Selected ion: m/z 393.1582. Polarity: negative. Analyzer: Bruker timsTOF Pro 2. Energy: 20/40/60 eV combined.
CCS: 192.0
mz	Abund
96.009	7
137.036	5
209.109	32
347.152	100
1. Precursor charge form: [M+HCOO]-
2. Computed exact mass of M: 348.1598
3. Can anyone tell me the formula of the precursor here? C18H22FN4O5-
4. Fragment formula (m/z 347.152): C17H20FN4O3-
5. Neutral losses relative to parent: CH2O2 (formic acid from the adduct) to 347.152
6. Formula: C17H21FN4O3
7. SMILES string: COc1cc(N2CCN(C(=O)NCc3cc(C)no3)CC2)ccc1F
8. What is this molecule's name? 4-(4-fluoro-3-methoxyphenyl)-N-[(3-methyl-1,2-oxazol-5-yl)methyl]piperazine-1-carboxamide
